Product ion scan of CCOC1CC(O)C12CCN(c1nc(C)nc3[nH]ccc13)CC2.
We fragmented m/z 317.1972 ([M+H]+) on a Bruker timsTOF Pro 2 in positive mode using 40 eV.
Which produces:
134.071, 3 C7H8N3+
161.083, 11 C8H9N4+
175.097, 2 C9H11N4+
215.130, 19 C12H15N4+
227.129, 3 C13H15N4+
245.140, 100 C13H17N4O+
273.171, 21 C15H21N4O+
317.198, 29 C17H25N4O2+
Ion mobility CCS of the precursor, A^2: 179.3
